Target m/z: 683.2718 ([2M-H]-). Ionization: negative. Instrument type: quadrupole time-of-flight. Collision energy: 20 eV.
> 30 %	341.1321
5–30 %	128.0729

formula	C16H20F2N2O4
fragments	341.1321 C16H19F2N2O4-, 128.0729 C6H10NO2-
smiles	CC(NC(=O)N1CCC(C(=O)O)CC1)c1cccc(OC(F)F)c1
